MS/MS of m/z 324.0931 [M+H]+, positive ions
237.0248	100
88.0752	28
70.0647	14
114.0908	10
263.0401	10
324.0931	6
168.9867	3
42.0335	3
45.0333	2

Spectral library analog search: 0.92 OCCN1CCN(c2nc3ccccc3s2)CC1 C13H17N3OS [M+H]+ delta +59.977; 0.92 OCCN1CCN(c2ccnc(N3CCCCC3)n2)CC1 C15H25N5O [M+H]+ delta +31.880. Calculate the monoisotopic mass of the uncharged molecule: 323.0859. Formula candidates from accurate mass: C15H18ClN3OS (-0.3 ppm), C13H14FN5O2S (+1.9 ppm), C11H16F2N3O4P (+3.6 ppm); 30 CHNOPSFCl formulas within 5 ppm. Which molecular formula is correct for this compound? C15H18ClN3OS. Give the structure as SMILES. OCCN1CCN(c2nc(-c3ccc(Cl)cc3)cs2)CC1. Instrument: Orbitrap ID-X. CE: 45% (normalized).
